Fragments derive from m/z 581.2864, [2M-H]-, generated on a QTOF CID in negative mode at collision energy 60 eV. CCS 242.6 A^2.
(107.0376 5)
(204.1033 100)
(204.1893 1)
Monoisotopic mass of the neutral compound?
291.1471
What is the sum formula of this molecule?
C16H21NO4
Q: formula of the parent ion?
C32H41N2O8-
Major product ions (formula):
204.1033 C12H14NO2-, 107.0376 C6H5NO-
What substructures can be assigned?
carboxylic acid, amide, benzene ring
Structure, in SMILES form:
O=C(O)CCCOc1ccc(NC(=O)C2CCCC2)cc1
Can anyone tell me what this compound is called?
4-(4-cyclopentaneamidophenoxy)butanoic acid
